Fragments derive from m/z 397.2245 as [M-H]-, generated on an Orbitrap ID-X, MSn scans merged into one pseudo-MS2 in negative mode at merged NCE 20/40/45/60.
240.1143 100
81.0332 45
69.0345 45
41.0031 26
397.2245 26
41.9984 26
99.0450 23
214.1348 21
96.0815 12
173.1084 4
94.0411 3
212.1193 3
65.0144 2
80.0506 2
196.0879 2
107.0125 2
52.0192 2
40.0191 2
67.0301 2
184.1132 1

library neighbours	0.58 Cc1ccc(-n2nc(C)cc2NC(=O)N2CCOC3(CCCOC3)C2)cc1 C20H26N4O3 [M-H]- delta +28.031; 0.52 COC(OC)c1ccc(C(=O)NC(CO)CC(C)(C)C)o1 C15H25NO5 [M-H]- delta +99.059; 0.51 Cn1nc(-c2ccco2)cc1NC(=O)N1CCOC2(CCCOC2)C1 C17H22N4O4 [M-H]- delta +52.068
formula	C22H30N4O3
smiles	CC(C)c1ccc(Cn2nccc2NC(=O)N2CCOC3(CCCOC3)C2)cc1
